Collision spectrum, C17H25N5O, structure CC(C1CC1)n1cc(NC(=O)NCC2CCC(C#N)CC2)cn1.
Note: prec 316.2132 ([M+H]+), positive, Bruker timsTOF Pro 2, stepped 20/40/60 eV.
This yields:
strong (>30%): 248.152
medium (5-30%): 110.035 316.214 84.057 178.098
weak (<5%): 69.071 95.086 139.123
CCS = 191.2
